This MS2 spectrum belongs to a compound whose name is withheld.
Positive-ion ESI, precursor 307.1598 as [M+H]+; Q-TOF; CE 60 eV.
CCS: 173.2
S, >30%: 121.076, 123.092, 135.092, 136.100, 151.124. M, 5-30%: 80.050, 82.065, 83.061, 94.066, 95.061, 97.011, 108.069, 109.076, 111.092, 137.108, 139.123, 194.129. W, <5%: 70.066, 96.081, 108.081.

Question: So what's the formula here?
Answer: C15H22N4OS
Question: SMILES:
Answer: CCc1nn(C)c(CC)c1CNC(=O)NCc1cccs1
